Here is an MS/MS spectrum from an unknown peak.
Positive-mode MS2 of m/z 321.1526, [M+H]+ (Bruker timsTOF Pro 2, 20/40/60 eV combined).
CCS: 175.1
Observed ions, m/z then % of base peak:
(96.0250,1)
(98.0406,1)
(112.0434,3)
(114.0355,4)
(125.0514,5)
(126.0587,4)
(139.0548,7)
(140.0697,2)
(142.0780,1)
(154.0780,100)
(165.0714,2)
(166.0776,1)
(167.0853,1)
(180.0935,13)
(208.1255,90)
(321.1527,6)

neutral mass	320.1449
precursor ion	C16H19F2N4O+
formula	C16H18F2N4O
rdbe	9
groups	aniline nitrogen; pyridine; piperidine; pyrimidine; aryl fluoride
smiles	CCc1ncnc(N2CCC(Oc3ncccc3F)CC2)c1F
